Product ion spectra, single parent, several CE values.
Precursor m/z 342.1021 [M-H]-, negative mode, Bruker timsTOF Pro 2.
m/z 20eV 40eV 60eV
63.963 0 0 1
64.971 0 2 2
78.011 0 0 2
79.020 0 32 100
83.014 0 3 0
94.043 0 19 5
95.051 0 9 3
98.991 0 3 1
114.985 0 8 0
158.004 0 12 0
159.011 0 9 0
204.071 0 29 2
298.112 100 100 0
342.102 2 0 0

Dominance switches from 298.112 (C14H20NO4S-) to 79.020 (C5H3O-) across the collision energy range.
Question: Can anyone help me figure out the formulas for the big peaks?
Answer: 298.112 C14H20NO4S-; 204.071 C8H14NO3S-; 158.004 C6H6O3S-; 94.043 C6H6O-; 79.020 C5H3O-
Question: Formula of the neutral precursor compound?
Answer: C15H21NO6S
Question: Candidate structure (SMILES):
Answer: OC(=O)c1c(C)oc(C)c1S(=O)(=O)N1CCCC2(CCOC2)C1
